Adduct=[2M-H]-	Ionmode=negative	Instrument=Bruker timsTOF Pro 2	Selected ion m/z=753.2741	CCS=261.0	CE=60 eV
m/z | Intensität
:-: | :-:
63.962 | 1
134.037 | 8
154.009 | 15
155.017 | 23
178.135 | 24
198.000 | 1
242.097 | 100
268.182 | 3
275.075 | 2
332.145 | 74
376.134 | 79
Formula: C18H23N3O4S
Smiles: Cc1ccc(C(=O)O)cc1S(=O)(=O)Nc1cnn(CC(C)C)c1C1CC1
